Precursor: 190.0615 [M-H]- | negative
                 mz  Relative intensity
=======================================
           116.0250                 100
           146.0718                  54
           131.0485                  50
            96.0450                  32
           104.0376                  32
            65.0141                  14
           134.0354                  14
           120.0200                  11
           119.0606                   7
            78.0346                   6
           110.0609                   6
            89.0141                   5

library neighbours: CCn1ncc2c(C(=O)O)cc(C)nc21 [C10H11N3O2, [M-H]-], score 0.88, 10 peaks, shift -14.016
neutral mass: 191.0695
formula: C9H9N3O2
name: 1,6-dimethyl-1H-pyrazolo[3,4-b]pyridine-4-carboxylic acid
smiles: Cc1cc(C(=O)O)c2cnn(C)c2n1
instrument: Orbitrap ID-X
collision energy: NCE 60
